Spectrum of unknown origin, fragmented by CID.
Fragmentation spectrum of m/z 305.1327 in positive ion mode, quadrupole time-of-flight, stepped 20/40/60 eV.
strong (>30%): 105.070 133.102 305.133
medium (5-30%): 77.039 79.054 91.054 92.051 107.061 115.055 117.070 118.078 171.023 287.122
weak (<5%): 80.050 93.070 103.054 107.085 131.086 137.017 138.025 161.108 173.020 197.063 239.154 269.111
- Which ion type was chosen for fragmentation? [M+H]+
- What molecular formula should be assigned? C16H20N2O2S
- SMILES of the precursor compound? Cc1cc(S(=O)(=O)NCc2ccccn2)c(C)c(C)c1C
